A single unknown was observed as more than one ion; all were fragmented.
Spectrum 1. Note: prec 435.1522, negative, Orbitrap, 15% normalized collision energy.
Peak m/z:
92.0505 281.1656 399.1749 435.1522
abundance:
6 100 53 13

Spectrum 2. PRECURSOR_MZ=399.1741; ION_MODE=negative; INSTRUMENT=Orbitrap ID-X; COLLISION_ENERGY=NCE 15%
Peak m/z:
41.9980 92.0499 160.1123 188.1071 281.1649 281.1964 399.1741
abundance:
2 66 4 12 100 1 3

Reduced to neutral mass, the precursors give 400.1828 from 435.1522 as [M+Cl]-, 400.1814 from 399.1741 as [M-H]-.
Anyone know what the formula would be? C22H28N2O3S. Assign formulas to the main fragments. from the [M+Cl]- precursor, 399.1749 C22H27N2O3S-; 281.1656 C18H21N2O-; 92.0505 C6H6N-. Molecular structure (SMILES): CC(C)(C)c1ccc(CN(C(=O)Nc2ccccc2)C2CCS(=O)(=O)C2)cc1.
